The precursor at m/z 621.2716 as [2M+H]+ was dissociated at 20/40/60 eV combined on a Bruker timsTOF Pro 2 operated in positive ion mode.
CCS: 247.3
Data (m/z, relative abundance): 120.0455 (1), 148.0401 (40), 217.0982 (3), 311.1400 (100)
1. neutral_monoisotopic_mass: 310.1317
2. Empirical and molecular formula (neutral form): C18H18N2O3
3. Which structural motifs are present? amide, benzene ring, pyrrolidine
4. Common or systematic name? 3-(3-phenoxypyrrolidine-1-carbonyl)benzamide
5. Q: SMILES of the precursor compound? NC(=O)c1cccc(C(=O)N2CCC(Oc3ccccc3)C2)c1
